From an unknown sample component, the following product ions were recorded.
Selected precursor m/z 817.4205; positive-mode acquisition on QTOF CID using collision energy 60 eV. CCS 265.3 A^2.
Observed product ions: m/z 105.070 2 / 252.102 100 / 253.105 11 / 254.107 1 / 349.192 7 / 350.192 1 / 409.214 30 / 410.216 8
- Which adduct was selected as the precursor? [2M+H]+
- Identify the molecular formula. C24H28N2O4
- SMILES: COC(=O)C1(C)CN(C(=O)c2ccc(C(=O)NCc3cccc(C)c3)cc2)CC1C
